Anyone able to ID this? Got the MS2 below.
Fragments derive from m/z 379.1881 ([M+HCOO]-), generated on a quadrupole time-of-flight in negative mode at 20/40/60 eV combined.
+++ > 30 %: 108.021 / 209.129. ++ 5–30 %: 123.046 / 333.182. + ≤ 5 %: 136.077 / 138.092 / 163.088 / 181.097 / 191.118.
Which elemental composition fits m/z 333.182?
C18H25N2O4-
Annotated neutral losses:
CH2O2 (formic acid from the adduct) to 333.182
Which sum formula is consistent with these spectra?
C18H26N2O4
Proposed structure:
c1cc(OC)ccc1OCCC(=O)NC1(C(=O)NCC)CCCC1
Title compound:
N-ethyl-1-[3-(4-methoxyphenoxy)propanamido]cyclopentane-1-carboxamide
